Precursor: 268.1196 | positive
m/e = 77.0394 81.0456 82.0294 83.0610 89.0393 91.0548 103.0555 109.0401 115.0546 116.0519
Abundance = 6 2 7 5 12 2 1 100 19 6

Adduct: [M+H]+
Candidate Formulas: C14H13N5O (+1.2 ppm), C11H22FNOS2 (-1.4 ppm), C14H21NS2 (+2.9 ppm), C11H14FN5O2 (-3.1 ppm), C8H18ClN5O3 (+9.4 ppm); 16 CHNOPSFCl formulas within 10 ppm
Formula: C14H13N5O
Precursor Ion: C14H14N5O+
Fragments: 109.0401 C5H5N2O+; 83.0610 C4H7N2+; 77.0394 C6H5+
Rdbe: 11
Smiles: Cn1cc(C(=O)Nc2cc(-c3ccccc3)n[nH]2)cn1
Instrument: Bruker timsTOF Pro 2
Collision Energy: 60 eV
Ccs: 165.9
